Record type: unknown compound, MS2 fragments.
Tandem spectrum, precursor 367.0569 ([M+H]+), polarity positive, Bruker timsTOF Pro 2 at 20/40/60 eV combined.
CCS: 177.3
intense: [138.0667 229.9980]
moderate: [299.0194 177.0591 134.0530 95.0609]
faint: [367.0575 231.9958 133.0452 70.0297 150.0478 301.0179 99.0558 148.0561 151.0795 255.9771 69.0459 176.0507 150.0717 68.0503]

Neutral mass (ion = [M+H]+): 367.0569 - 1.0073 = 366.0496 Da.
The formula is C15H16BrFN4O (+1.3 ppm, RDBE 9).
Given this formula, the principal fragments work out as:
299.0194 C12H13BrFN2O+, loss of C3H4N2
229.9980 C9H10BrFN+, loss of C6H7N3O
138.0667 C6H8N3O+, loss of C9H9BrFN
134.0530 C9H7F+, loss of C6H10BrN4O
133.0452 C9H6F+, loss of C6H11BrN4O
95.0609 C5H7N2+, loss of C10H10BrFN2O
70.0297 C3H4NO+, loss of C12H13BrFN3
Likely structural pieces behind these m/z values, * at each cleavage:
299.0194 *CCNC(=O)N1CCc2c(Br)ccc(F)c2C1
229.9980 *N1CCc2c(Br)ccc(F)c2C1
138.0667 *C(=O)NCCn1cccn1
95.0609 *CCn1cccn1
So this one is 5-bromo-8-fluoro-N-[2-(1H-pyrazol-1-yl)ethyl]-1,2,3,4-tetrahydroisoquinoline-2-carboxamide, C15H16BrFN4O, with SMILES O=C(NCCn1cccn1)N1CCc2c(Br)ccc(F)c2C1.
